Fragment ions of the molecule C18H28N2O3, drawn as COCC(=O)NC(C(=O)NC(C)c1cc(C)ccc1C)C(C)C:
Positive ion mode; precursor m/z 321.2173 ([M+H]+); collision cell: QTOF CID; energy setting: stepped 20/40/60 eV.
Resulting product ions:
**major, > 30 %** 133.102
**moderate, 5–30 %** 91.054 105.070 115.055 131.086 144.102 172.097
**minor, ≤ 5 %** 117.070
CCS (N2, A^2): 182.1
